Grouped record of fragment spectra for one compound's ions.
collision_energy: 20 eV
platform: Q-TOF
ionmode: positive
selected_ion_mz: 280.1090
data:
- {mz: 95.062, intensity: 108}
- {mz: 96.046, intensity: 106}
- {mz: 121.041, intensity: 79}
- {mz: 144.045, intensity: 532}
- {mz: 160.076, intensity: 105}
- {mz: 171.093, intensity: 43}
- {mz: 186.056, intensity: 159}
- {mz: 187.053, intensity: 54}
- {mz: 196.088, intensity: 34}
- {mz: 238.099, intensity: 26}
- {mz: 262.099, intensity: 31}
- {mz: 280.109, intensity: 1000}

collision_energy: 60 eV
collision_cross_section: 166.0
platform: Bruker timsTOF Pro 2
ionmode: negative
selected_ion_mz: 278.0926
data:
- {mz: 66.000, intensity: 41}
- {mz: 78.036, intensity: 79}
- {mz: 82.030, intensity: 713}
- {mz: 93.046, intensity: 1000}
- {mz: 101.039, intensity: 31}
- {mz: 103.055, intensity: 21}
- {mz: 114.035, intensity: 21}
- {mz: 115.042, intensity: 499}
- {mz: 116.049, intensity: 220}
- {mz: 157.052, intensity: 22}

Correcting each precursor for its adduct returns 279.1017 from 280.1090 as [M+H]+, 279.0999 from 278.0926 as [M-H]-.
1. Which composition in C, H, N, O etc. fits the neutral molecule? C16H13N3O2
2. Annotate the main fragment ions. from the [M-H]- precursor, 115.042 C8H5N-; 93.046 C5H5N2-; 82.030 C4H4NO-; 78.036 C5H4N-
3. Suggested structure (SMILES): c1(-c2noc(C)c2C(=O)Nc2ccncc2)ccccc1
